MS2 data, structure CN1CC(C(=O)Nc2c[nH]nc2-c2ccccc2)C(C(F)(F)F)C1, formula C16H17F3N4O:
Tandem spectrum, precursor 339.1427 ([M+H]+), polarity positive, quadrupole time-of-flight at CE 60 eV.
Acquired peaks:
**big peaks, over 30%** 109.027 [C4H4F3+]	112.057	152.069 [C6H9F3N+]
**mid-size peaks, 5 to 30%** 82.066 [C5H8N+]	89.021 [C4H3F2+]	118.066	130.048	132.064	137.022 [C5H4F3O+]	150.054 [C6H7F3N+]	168.058	209.064
CCS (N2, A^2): 169.5
